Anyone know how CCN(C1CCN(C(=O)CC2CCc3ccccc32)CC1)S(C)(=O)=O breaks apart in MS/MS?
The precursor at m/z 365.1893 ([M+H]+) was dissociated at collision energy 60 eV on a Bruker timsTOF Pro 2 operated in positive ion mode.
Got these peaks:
84.0819 = 11
91.0551 = 14
115.0551 = 31
117.0707 = 100
CCS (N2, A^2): 185.4
